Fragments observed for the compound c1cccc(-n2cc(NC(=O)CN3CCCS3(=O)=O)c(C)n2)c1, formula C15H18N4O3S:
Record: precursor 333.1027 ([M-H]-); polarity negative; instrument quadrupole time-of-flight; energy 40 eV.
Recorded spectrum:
- strong, > 30 %: 269.139; 241.107; 120.010
- medium, 5–30 %: 198.059
- weak, ≤ 5 %: 285.094
